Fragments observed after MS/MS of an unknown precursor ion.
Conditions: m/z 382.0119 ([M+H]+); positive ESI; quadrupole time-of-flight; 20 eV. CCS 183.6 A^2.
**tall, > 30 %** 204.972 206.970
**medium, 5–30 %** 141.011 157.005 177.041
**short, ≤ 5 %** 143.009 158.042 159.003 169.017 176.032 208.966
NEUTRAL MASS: 381.0049
PRECURSOR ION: C14H12ClF3NO4S+
FRAGMENTS: 204.972 C7H6ClO3S+
FORMULA: C14H11ClF3NO4S
RDBE: 8
GROUPS: phenol; methoxy; aniline nitrogen; sulfonamide; benzene ring; trifluoromethyl; aryl chloride
SMILES: COc1ccc(S(=O)(=O)Nc2cc(C(F)(F)F)ccc2O)cc1Cl
